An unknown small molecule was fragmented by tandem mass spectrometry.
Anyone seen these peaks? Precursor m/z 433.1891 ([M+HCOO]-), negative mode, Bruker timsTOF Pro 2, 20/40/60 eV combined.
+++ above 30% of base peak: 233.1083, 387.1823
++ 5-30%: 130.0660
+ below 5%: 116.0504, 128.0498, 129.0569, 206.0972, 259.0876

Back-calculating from [M+HCOO]-, 433.1891 - 44.9982 yields a neutral mass of 388.1909 Da.
Even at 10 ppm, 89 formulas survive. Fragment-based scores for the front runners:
C16H24N10S +0.7 ppm, 99%
C13H25FN10OS -2.2 ppm, 100%
C23H24N4O2 +2.5 ppm, 100%
C13H22F2N10O2 +3.5 ppm, 100%
Equal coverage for C23H24N4O2 and C13H22F2N10O2 in the MS/MS; the formula we report is C23H24N4O2 (+2.5 ppm, RDBE 14).
Main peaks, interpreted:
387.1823 C23H23N4O2-, loss of formic acid from the adduct (CH2O2)
233.1083 C16H13N2-, loss of C8H12N2O4
Annotation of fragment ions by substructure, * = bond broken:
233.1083 *c1cn(-c2ccccc2)nc1-c1ccccc1C
Identification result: N-(1-methyl-6-oxopiperidin-3-yl)-3-(2-methylphenyl)-1-phenyl-1H-pyrazole-4-carboxamide (C23H24N4O2) with SMILES Cc1ccccc1-c1nn(-c2ccccc2)cc1C(=O)NC1CCC(=O)N(C)C1.
